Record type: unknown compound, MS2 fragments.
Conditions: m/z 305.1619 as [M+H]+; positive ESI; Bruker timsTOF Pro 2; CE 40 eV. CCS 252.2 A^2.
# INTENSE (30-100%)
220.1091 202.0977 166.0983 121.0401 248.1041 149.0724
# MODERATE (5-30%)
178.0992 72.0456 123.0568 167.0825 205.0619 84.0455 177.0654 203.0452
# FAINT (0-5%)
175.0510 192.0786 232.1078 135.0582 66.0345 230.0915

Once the [M+H]+ adduct is accounted for, M = 305.1619 - 1.0073 = 304.1546 Da.
Formula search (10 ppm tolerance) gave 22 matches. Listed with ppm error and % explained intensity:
C15H20N4O3 +3.6 ppm, 99%
C11H24F3N2O2P +6.2 ppm, 75%
C9H21N8O2P +7.0 ppm, 97%
Record: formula C15H20N4O3; mass accuracy +3.6 ppm; RDBE 8; chosen by fragment support.
MS2 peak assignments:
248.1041 C12H14N3O3+, loss of C3H7N
220.1091 C11H14N3O2+, loss of C4H7NO
202.0977 C11H12N3O+, loss of C4H9NO2
178.0992 C9H12N3O+, loss of C6H9NO2
166.0983 C8H12N3O+, loss of C7H9NO2
149.0724 C8H9N2O+, loss of C7H12N2O2
121.0401 C6H5N2O+, loss of C9H16N2O2
Bond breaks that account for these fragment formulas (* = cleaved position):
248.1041 *C(=O)CC(*)C(=O)Nc1ccc(C(=O)N(C)C)cn1
166.0983 *Nc1ccc(C(=O)N(C)C)cn1
149.0724 *c1ccc(C(=O)N(C)C)cn1
So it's CCN1CC(C(=O)Nc2ccc(C(=O)N(C)C)cn2)CC1=O, which fits C15H20N4O3.
